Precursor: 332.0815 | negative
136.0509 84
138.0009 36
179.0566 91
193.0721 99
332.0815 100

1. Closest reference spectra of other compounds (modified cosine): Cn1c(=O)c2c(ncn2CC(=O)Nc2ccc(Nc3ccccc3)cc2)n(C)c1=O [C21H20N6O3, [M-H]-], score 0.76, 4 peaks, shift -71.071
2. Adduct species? [M-H]-
3. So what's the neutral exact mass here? 333.0896
4. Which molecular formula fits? C14H15N5O3S
5. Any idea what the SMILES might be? Cn1c(=O)c2c(ncn2CC(=O)NCc2ccsc2)n(C)c1=O
6. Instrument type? Orbitrap ID-X
7. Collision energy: 20% (normalized)
